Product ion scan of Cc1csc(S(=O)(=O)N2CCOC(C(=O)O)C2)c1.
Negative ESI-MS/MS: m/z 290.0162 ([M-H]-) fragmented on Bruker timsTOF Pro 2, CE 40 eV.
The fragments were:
mz_values = { 246.027, 202.000, 175.985, 160.973, 128.034, 105.996, 97.012, 77.965, 63.962 };
intensity_values = { 6, 33, 100, 11, 4, 3, 22, 24, 4 };
annotation = ["C9H12NO3S2-", "C7H8NO2S2-", "C5H6NO2S2-", "C5H5O2S2-", "C5H6NO3-", "C2H4NO2S-", "C5H5S-", "NO2S-", "O2S-"]
CCS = 156.2
